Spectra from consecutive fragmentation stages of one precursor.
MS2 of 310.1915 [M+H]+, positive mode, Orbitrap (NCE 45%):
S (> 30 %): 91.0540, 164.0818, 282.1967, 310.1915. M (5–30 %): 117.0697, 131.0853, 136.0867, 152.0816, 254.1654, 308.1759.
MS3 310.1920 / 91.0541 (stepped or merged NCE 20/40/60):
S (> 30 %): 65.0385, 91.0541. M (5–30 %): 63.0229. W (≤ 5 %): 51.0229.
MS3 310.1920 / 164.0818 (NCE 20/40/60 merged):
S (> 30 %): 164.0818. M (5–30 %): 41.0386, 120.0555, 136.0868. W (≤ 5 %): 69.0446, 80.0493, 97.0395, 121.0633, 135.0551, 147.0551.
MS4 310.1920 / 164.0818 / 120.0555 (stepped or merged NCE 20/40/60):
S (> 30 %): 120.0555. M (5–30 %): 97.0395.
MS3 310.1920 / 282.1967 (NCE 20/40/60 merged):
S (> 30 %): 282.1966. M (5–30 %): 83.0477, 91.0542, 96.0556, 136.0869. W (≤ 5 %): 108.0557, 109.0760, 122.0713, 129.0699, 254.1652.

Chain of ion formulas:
C19H24N3O+, minus C12H17N3O gives C7H7+
C19H24N3O+, minus C11H14 gives C8H10N3O+, minus C2H4O gives C6H6N3+
C19H24N3O+, minus CO gives C18H24N3+
{"formula": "C19H23N3O", "smiles": "c1cccc(CC2CCN(c3nccn(C4CC4)c3=O)CC2)c1"}
